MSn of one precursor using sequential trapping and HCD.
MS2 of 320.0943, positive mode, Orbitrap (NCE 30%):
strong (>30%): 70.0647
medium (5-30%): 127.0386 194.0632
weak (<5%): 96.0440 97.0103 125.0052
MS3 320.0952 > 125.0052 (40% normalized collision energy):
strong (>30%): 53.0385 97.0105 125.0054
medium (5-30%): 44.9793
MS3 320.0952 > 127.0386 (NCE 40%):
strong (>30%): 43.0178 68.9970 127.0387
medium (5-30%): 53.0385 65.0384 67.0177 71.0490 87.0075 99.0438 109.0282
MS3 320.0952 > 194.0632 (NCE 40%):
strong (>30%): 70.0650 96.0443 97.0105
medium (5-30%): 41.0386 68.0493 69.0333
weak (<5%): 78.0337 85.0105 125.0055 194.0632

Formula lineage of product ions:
C16H18NO4S+ -(C10H13NO3)-> C6H5OS+
C16H18NO4S+ -(C10H11NOS)-> C6H7O3+
C16H18NO4S+ -(C6H6O3)-> C10H12NOS+
Q: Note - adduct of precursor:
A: [M+H]+
Q: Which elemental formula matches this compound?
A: C16H17NO4S
Q: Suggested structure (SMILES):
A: Cc1cc(OC2CCN(C(=O)Cc3cccs3)C2)cc(=O)o1
